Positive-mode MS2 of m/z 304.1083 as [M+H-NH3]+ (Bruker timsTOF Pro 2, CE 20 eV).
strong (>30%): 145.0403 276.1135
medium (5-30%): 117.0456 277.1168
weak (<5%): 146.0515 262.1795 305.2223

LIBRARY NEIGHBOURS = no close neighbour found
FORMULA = C18H16N4O2
FRAGMENTS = 276.1135 C17H14N3O+, 145.0403 C8H5N2O+, 117.0456 C7H5N2+
GROUPS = amide, benzene ring, pyridine
SMILES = NC(=O)C1Cc2ccccc2CN1C(=O)c1ccc2cc[nH]c2n1
